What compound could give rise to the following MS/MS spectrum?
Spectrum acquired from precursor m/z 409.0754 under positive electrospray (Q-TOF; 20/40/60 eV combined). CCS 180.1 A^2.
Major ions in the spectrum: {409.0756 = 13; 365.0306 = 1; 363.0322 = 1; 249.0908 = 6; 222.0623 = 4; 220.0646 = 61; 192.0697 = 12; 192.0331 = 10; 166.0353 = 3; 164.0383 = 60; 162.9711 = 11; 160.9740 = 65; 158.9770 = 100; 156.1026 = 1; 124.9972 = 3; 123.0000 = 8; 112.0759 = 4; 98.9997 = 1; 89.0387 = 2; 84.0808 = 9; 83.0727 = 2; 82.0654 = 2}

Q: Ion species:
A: [M+H]+
Q: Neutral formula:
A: C16H22Cl2N2O4S
Q: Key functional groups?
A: ester; sulfonamide; benzene ring; piperidine; aryl chloride
Q: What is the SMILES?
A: CCOC(=O)C1CCCN(S(=O)(=O)N(C)Cc2cccc(Cl)c2Cl)C1
